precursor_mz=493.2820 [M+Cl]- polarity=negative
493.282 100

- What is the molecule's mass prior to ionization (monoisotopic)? 458.3145
- Molecular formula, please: C27H42N2O4
- Which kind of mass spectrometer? Orbitrap ID-X
- Which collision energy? stepped or merged NCE 20/30/60
